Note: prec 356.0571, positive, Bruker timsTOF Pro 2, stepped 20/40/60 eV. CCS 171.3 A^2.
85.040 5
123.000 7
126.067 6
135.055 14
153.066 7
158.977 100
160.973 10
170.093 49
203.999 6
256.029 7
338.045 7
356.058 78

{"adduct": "[M+H]+", "neutral_mass": "355.0490", "formula": "C15H15Cl2N3O3", "smiles": "O=C(Cc1cccc(Cl)c1Cl)NC1COCC1Oc1cn[nH]c1", "name": "2-(2,3-dichlorophenyl)-N-[(3S,4S)-4-(1H-pyrazol-4-yloxy)oxolan-3-yl]acetamide"}
